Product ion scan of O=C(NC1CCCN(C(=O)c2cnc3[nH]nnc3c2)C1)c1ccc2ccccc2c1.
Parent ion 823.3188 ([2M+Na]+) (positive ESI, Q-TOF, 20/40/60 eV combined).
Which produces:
S > 30 %: 423.1544 [C22H20N6NaO2+]
M 5–30 %: 260.1407 277.1316 [C16H18N2NaO+]
Collision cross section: 284.9
